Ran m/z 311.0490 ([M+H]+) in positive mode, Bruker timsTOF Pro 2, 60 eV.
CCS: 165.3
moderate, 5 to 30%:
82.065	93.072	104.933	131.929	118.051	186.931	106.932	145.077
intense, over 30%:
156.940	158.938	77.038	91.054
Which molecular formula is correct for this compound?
C12H15BrN4O
Assigned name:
N-{3-aminospiro[3.3]heptan-1-yl}-5-bromopyrimidine-2-carboxamide
Any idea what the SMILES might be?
NC1CC(NC(=O)c2ncc(Br)cn2)C12CCC2
